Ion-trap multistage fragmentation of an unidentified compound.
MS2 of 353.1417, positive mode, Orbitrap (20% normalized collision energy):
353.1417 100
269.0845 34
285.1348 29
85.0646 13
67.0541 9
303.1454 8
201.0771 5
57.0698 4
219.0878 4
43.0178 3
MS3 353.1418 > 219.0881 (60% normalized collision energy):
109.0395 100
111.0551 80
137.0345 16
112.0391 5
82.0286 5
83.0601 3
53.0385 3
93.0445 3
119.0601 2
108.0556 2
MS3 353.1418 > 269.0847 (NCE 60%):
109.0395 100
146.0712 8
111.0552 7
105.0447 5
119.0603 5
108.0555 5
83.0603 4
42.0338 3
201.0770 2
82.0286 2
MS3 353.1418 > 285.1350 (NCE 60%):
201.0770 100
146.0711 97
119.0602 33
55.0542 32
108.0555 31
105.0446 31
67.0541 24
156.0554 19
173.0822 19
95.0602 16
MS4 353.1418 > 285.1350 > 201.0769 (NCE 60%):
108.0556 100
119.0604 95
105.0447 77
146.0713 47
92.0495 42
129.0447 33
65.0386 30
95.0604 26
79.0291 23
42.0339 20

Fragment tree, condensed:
C16H19F2N4O3+ -(C6H8F2O)-> C10H11N4O2+
C16H19F2N4O3+ -(C5H8O)-> C11H11F2N4O2+
C16H19F2N4O3+ -(CH2F2O)-> C15H17N4O2+ -(C5H8O)-> C10H9N4O+
adduct: [M+H]+
formula: C16H18F2N4O3
smiles: n1(C2CCOCC2)ncc(C(=O)Nc2ccc(OC(F)F)nc2)c1C
